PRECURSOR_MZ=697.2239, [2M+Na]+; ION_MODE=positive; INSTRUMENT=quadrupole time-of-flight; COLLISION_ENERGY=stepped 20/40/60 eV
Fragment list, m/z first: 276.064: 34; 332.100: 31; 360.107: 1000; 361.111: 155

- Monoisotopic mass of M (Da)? 337.1175
- Molecular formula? C17H15N5O3
- Molecular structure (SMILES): O=C(Cn1cnnn1)N(Cc1ccc2c(c1)OCO2)c1ccccc1
